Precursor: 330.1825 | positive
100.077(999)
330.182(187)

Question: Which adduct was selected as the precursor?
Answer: [M+H]+
Question: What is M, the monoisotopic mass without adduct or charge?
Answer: 329.1739
Question: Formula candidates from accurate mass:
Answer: C11H23N9OS (+1.8 ppm), C9H25FN7O3P (+3.6 ppm), C10H28ClN7OS (-3.7 ppm), C18H23N3O3 (+3.9 ppm), C13H21F2N7O (-7.1 ppm); 34 CHNOPSFCl formulas within 10 ppm
Question: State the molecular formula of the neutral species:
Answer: C18H23N3O3
Question: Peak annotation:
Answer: 100.077 C5H10NO+
Question: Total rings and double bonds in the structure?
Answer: 9
Question: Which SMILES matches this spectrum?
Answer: CC(C)(CN1CCOCC1)c1nc(-c2ccc3c(c2)CCO3)no1
Question: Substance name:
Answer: 4-{2-[3-(2,3-dihydro-1-benzofuran-5-yl)-1,2,4-oxadiazol-5-yl]-2-methylpropyl}morpholine
Question: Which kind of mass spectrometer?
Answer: Bruker timsTOF Pro 2
Question: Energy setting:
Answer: 20 eV
